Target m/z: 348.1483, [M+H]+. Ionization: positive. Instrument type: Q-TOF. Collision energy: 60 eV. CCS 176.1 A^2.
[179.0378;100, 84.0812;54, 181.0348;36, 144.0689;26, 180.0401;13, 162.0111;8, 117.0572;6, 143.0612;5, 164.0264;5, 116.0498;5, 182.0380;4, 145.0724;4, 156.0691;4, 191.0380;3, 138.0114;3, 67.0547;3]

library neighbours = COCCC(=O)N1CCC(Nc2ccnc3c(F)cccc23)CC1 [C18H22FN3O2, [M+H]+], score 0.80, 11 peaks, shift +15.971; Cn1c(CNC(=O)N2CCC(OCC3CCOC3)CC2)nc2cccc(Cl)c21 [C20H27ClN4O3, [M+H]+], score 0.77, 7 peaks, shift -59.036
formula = C18H22ClN3O2
fragments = 191.0380 C10H8ClN2+; 179.0378 C9H8ClN2+; 164.0264 C9H7ClN+; 162.0111 C9H5ClN+; 156.0691 C10H8N2+; 144.0689 C9H8N2+; 143.0612 C9H7N2+; 84.0812 C5H10N+
diagnostic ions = 84.0812 = tetrahydropyridinium (piperidine type)
smiles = COCCC(=O)N1CCC(Nc2ccnc3cc(Cl)ccc23)CC1
